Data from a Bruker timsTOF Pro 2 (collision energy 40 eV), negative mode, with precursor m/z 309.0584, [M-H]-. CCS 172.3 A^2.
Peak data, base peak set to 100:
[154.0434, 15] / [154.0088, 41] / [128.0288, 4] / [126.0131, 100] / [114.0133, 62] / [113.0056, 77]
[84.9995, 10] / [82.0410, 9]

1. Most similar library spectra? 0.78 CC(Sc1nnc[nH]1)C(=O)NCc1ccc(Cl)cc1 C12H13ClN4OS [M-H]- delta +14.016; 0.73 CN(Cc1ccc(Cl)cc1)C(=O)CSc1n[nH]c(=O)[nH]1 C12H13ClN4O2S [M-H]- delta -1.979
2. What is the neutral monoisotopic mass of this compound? 310.0655
3. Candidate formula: C13H15ClN4OS
4. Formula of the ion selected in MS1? C13H14ClN4OS-
5. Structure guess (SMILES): Cc1cc(C)c(NC(=O)CSc2nnc(C)[nH]2)c(Cl)c1
